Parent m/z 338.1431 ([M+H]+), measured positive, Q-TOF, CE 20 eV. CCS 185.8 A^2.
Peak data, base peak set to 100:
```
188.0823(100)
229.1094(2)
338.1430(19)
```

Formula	C15H17F2N5O2
Smiles	CC1(c2nnc(-c3ccccn3)o2)CN(CC(=O)NCC(F)F)C1
Name	N-(2,2-difluoroethyl)-2-{3-methyl-3-[5-(pyridin-2-yl)-1,3,4-oxadiazol-2-yl]azetidin-1-yl}acetamide
